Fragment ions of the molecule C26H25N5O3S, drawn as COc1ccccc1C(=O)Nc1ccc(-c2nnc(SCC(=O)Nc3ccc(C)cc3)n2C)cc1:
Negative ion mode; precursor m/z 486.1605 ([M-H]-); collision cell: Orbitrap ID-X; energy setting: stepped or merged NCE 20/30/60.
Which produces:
[
• 57.9751(8)
• 117.0451(15)
• 143.0242(41)
• 144.0447(3)
• 149.0169(4)
• 178.0323(11)
• 199.0614(2)
• 204.0464(59)
• 205.0542(12)
• 218.0383(5)
• 231.0335(26)
• 235.0500(4)
• 251.0815(100)
• 307.1191(100)
• 338.0834(34)
• 339.0910(9)
• 353.1066(3)
• 379.0862(4)
• 412.1766(3)
• 486.1598(48)
]
